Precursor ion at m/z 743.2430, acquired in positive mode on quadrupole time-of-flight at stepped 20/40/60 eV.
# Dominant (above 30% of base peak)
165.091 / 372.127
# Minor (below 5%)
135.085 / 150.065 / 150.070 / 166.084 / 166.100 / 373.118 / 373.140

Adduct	[2M+H]+
Formula	C20H21NO4S
Fragments	372.127 C20H22NO4S+; 166.100 C10H14O2+; 165.091 C10H13O2+
Rdbe	11
Smiles	COc1ccc(CCNS(=O)(=O)c2ccc3ccccc3c2)cc1OC
